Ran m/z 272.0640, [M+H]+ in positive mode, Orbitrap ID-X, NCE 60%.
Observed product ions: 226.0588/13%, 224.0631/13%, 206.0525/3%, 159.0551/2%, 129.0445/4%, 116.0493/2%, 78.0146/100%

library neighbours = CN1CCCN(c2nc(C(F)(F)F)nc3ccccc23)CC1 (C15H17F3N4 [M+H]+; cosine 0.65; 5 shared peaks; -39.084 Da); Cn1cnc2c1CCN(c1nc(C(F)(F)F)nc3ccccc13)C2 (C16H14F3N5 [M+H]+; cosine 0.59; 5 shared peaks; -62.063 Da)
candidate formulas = C11H8F3N3O2 (-0.5 ppm), C9H13N5OS2 (+2.1 ppm), C13H12ClF2NO (-3.0 ppm), C7H18N3O2PS2 (-4.0 ppm), C7H15FN3O3PS (+4.2 ppm); 18 CHNOPSFCl formulas within 5 ppm
formula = C11H8F3N3O2
smiles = O=C(O)CNc1nc(C(F)(F)F)nc2ccccc12
